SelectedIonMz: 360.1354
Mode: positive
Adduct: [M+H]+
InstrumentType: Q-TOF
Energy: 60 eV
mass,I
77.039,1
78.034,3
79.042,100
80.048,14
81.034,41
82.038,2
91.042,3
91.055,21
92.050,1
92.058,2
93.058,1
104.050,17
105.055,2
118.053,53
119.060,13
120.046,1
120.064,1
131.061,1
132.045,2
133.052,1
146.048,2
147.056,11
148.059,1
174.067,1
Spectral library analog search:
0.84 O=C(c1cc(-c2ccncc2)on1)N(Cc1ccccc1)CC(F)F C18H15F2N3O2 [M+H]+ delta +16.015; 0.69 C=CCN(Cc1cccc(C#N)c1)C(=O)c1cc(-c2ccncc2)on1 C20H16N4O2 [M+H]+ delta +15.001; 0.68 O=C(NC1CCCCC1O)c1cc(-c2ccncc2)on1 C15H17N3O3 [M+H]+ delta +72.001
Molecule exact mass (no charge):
359.1270
Based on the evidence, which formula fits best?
C21H17N3O3
Identify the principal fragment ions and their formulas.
147.056 C8H7N2O+; 118.053 C7H6N2+; 104.050 C7H6N+; 91.055 C7H7+; 91.042 C6H5N+; 81.034 C5H5O+; 79.042 C5H5N+
Deduced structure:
N(Cc1ccccc1)(Cc1ccco1)C(=O)c1cc(-c2ccncc2)on1
